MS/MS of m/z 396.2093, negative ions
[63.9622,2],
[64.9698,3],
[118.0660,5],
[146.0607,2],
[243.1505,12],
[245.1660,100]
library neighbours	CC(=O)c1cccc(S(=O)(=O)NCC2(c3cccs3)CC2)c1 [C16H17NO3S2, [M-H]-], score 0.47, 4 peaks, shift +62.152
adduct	[M-H]-
formula	C23H28FN3O2
precursor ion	C23H27FN3O2-
groups	amide, urea, benzene ring, piperidine, aryl fluoride
smiles	C1CN(C(=O)Nc2ccc(C)c(F)c2)CCC1(C)C(=O)NCc1ccc(C)cc1
name	N1-(3-FLUORO-4-METHYLPHENYL)-4-METHYL-N4-[(4-METHYLPHENYL)METHYL]PIPERIDINE-1,4-DICARBOXAMIDE
instrument	Orbitrap ID-X
collision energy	NCE 60
